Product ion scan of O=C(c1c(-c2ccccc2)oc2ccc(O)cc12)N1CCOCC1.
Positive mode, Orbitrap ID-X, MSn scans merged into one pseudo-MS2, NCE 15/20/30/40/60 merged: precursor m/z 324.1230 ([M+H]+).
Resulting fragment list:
m/z: 70.0286, 114.0549, 127.0541, 151.0542, 152.0620, 153.0698, 169.0648, 181.0648, 209.0598, 237.0547, 324.1230
I: 12, 5, 4, 2, 43, 4, 3, 52, 12, 100, 68
ann: C3H4NO+, C5H8NO2+, -, -, -, -, -, C13H9O+, C14H9O2+, C15H9O3+, C19H18NO4+
